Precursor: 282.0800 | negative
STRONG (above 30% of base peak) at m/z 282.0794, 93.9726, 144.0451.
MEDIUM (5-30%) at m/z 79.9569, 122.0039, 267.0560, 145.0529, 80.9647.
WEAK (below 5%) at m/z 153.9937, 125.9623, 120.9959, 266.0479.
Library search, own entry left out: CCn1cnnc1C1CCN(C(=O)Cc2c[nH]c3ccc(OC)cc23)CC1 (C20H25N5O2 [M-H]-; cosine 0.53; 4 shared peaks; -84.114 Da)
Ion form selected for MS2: [M]-
What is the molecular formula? C13H16NO4S+
Structurally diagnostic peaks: 79.9569 = SO3 radical anion
Proposed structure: COc1ccc2c(ccc[n+]2CCCS(=O)(=O)O)c1
Which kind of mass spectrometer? Orbitrap ID-X
Which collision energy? stepped or merged NCE 20/45/60
